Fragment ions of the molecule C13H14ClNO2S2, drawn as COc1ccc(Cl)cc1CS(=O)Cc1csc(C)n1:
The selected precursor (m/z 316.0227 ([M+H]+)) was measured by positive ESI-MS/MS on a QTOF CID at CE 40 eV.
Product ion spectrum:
- Intense, 30-100%: 155.026; 125.016
- Moderate, 5-30%: 127.031; 113.030; 91.055; 89.039
- Faint, 0-5%: 153.022; 112.022; 99.000
